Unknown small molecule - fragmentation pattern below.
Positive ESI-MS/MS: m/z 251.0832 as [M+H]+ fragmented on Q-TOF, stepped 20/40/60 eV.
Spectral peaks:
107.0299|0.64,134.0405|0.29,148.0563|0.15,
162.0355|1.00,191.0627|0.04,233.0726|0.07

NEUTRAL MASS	250.0754
PRECURSOR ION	C12H12FN2O3+
FORMULA	C12H11FN2O3
GROUPS	carboxylic acid, amide, benzene ring, indole, aryl fluoride
SMILES	O=C(O)CCNC(=O)c1cc2c(F)cccc2[nH]1
